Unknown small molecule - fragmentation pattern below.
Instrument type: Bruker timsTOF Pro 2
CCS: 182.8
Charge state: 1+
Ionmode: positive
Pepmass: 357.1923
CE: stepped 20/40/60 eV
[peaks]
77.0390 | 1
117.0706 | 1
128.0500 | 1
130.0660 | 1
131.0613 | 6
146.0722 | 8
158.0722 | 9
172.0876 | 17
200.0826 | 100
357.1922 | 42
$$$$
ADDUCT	[M+H]+
FORMULA	C19H24N4O3
SMILES	O=C(O)CCC1CCCCN1C(=O)CCc1nncn1-c1ccccc1
